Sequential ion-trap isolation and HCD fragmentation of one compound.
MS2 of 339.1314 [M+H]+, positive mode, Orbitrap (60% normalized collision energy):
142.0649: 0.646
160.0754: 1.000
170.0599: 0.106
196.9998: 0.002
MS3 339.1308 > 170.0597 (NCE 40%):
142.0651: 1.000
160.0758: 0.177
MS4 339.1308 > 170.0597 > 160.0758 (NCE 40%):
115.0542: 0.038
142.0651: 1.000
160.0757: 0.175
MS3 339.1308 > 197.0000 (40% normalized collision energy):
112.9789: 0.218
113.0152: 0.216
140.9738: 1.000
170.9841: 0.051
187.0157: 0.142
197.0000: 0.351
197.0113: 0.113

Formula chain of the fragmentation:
C17H18F3N2O2+ -(C6H10F3NO)-> C11H8NO+
1. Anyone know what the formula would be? C17H17F3N2O2
2. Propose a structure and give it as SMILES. O=C(Cc1cccc2cccnc12)N1CCC(O)(C(F)(F)F)CC1
